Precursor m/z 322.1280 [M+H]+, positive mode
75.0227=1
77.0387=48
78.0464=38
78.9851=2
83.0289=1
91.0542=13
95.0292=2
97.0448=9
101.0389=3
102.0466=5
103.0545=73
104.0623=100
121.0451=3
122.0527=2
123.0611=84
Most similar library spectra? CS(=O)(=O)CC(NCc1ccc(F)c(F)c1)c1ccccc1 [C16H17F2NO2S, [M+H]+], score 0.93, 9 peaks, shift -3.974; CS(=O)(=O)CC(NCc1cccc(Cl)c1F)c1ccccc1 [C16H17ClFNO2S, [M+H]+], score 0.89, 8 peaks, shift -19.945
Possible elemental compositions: C17H20FNO2S (+2.6 ppm), C14H19ClF3N3 (-3.9 ppm), C14H18F3NO4 (+6.0 ppm), C11H20ClF4N3O (-7.4 ppm), C9H19ClF3N5O2 (+8.7 ppm); 45 CHNOPSFCl formulas within 10 ppm
Determine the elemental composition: C17H20FNO2S
To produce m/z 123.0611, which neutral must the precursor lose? C9H13NO2S
Which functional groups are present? sulfone; secondary amine; benzene ring; aryl fluoride
Annotated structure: Cc1ccc(CNC(CS(C)(=O)=O)c2ccccc2)cc1F
Which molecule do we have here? [(3-fluoro-4-methylphenyl)methyl](2-methanesulfonyl-1-phenylethyl)amine
MS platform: Bruker timsTOF Pro 2
CE: 60 eV
Collision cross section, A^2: 175.0
